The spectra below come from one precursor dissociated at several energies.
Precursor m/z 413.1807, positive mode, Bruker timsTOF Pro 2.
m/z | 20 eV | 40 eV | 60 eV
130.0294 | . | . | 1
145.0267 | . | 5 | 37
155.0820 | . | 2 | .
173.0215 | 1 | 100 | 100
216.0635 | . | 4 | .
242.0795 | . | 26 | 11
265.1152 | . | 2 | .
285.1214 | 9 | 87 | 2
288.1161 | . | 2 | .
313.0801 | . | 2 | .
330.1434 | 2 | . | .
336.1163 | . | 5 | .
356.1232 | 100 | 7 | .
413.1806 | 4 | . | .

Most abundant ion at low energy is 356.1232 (C16H17F3N3O3+); at high energy it is 173.0215 (C8H4F3O+).
{"adduct": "[M+H]+", "fragments": "356.1232 C16H17F3N3O3+; 285.1214 C14H16F3N2O+; 242.0795 C12H11F3NO+; 173.0215 C8H4F3O+; 145.0267 C7H4F3+", "formula": "C19H23F3N4O3", "smiles": "CC(C(=O)NC(=O)NC1CC1)N1CCN(C(=O)c2ccccc2C(F)(F)F)CC1"}
